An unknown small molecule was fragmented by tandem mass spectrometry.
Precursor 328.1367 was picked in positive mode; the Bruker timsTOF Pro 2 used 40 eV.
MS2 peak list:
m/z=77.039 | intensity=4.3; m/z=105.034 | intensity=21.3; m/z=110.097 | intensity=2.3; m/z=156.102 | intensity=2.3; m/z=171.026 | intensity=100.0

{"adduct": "[M+H]+", "neutral_mass": "327.1282", "precursor_ion": "C16H20F2NO4+", "formula": "C16H19F2NO4", "smiles": "CC1CC(C(=O)O)CC(C)N1Cc1cccc2c1OC(F)(F)O2"}
